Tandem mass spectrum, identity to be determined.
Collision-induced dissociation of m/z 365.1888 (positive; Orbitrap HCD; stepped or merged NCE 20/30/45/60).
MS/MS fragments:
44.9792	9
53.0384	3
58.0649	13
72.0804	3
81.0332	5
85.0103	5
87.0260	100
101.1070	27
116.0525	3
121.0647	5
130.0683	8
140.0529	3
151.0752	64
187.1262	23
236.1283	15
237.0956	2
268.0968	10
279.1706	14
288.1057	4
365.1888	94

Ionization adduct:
[M+H]+
What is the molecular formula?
C19H28N2O3S
Inferred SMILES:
COc1ccc(CC(=O)N2CCCN(C3CCSC3)CC2)cc1OC
